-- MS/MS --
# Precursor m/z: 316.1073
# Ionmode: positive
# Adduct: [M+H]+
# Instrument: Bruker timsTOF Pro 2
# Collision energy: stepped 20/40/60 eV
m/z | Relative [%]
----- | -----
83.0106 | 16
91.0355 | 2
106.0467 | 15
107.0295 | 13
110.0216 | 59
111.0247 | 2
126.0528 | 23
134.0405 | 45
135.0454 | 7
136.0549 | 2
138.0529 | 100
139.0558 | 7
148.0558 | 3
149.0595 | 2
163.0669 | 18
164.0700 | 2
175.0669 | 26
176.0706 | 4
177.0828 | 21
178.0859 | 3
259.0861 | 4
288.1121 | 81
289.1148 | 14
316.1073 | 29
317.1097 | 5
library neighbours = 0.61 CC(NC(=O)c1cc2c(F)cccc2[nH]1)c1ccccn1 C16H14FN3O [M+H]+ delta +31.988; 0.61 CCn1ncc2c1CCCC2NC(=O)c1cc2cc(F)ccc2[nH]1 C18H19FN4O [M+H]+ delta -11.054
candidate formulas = C14H13F4N3O (+1.7 ppm), C8H15F2N5O6 (+3.1 ppm), C12H18F4NO2P (-3.5 ppm), C13H18ClF4NO (-4.1 ppm); 49 CHNOPSFCl formulas within 10 ppm
formula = C14H13F4N3O
fragments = 288.1121 C13H14F4N3+; 177.0828 C7H11F2N2O+; 175.0669 C10H8FN2+; 163.0669 C9H8FN2+; 138.0529 C5H7F3N+; 134.0405 C8H5FN+; 126.0528 C4H7F3N+; 110.0216 C3H3F3N+
smiles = N#Cc1ccc(F)cc1CN1CCN(CC(F)(F)F)C(=O)C1
name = 4-fluoro-2-{[3-oxo-4-(2,2,2-trifluoroethyl)piperazin-1-yl]methyl}benzonitrile
